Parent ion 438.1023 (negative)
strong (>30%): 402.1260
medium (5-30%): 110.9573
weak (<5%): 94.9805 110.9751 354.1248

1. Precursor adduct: [M+Cl]-
2. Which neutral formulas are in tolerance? C23H18FN3O3 (-0.8 ppm), C18H27ClFN3S2 (+2.5 ppm), C20H19F2N3O4 (-3.6 ppm), C20H25ClF3NS (-4.8 ppm); 74 CHNOPSFCl formulas within 5 ppm
3. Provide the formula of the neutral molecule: C23H18FN3O3
4. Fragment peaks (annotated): 402.1260 C23H17FN3O3-; 354.1248 C22H16N3O2-
5. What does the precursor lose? ClH (hydrogen chloride) to 402.1260
6. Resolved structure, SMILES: CC(Oc1ccccc1F)C(=O)Nc1ccc(-c2nc(-c3ccccc3)no2)cc1
7. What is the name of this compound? 2-(2-fluorophenoxy)-N-[4-(3-phenyl-1,2,4-oxadiazol-5-yl)phenyl]propanamide
8. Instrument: Orbitrap ID-X
9. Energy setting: NCE 15%
